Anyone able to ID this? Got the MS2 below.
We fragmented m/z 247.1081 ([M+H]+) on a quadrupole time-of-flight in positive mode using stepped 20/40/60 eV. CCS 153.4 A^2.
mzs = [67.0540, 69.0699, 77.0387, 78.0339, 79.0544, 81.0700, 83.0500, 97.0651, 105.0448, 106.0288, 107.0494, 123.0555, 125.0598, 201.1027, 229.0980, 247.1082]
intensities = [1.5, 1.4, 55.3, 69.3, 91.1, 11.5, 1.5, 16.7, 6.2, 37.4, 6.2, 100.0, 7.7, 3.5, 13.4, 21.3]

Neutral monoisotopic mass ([M+H]+): 247.1081 - 1.0073 = 246.1008 Da
Within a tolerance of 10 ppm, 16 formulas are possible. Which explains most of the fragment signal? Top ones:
C13H14N2O3 +1.5 ppm, 100%
C10H15FN2O4 -3.1 ppm, 85%
C7H15N6O2P +5.7 ppm, 96%
The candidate C13H14N2O3 wins on explained fragment intensity; error +1.5 ppm, RDBE 8.
The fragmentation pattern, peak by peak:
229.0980 C13H13N2O2+, loss of water (H2O)
123.0555 C6H7N2O+, loss of C7H8O2
106.0288 C6H4NO+, loss of C7H11NO2
97.0651 C6H9O+, loss of C7H6N2O2
79.0544 C6H7+, loss of C7H8N2O3
78.0339 C5H4N+, loss of C8H11NO3
77.0387 C6H5+, loss of C7H10N2O3
Record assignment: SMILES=O=C(NC1CC(C(=O)O)C2CC12)c1ccccn1; formula=C13H14N2O3
